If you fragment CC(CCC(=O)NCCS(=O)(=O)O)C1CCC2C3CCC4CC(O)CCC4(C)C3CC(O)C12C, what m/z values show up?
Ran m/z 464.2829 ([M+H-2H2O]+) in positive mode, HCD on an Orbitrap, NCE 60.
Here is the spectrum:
126.0215 1.00
81.0695 0.88
93.0695 0.48
95.0851 0.45
107.0850 0.44
119.0851 0.43
133.1008 0.38
105.0694 0.37
